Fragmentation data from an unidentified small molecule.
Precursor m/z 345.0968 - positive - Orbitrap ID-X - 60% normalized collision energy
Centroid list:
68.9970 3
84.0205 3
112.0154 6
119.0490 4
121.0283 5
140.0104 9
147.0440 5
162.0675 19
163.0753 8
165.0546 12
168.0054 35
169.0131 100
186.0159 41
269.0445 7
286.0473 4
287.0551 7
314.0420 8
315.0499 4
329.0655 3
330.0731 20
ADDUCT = [M+H]+
FORMULA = C18H16O7
GROUPS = phenol, methoxy, benzene ring
SMILES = COc1ccc(-c2cc(=O)c3c(O)c(OC)c(O)cc3o2)cc1OC
NAME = Eupatilin
